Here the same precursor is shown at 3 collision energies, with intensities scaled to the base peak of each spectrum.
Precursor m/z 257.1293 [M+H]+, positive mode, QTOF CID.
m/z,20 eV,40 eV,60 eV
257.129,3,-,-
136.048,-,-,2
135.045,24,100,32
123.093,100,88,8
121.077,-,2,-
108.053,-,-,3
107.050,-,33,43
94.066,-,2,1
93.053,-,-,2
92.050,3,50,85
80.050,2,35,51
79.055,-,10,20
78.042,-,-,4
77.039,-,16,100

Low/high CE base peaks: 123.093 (C7H11N2+) / 77.039 (C6H5+).
Chemical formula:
C15H16N2O2
Can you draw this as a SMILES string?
Cc1ccc(O)c(C(=O)N(C)Cc2ccccn2)c1
